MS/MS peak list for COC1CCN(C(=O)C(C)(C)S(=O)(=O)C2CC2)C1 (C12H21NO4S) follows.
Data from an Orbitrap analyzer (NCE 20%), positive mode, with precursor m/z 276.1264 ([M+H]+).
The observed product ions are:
69.0335 (rel. 5)
83.0491 (rel. 2)
89.0055 (rel. 26)
100.0756 (rel. 4)
126.0549 (rel. 3)
140.0529 (rel. 15)
142.1226 (rel. 43)
170.1176 (rel. 100)
171.1254 (rel. 79)
193.0531 (rel. 2)
244.1001 (rel. 2)
276.1262 (rel. 81)
